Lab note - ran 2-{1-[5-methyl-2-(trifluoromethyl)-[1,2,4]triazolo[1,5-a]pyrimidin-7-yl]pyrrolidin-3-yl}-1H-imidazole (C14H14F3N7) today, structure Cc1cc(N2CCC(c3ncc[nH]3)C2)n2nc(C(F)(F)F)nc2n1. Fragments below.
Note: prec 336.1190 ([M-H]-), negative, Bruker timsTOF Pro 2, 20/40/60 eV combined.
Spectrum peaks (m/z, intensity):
large: 107.0621 [C6H7N2-] / 216.0510 [C7H5F3N5-] / 336.1203 [C14H13F3N7-]
medium: 133.0520 [C6H5N4-] / 151.0242 / 160.0636 [C7H6N5-] / 229.0586 / 254.0670 [C10H7F3N5-]
small: 175.0243 / 186.0788 [C9H8N5-] / 240.0506 [C9H5F3N5-] / 255.0738 [C10H8F3N5-]
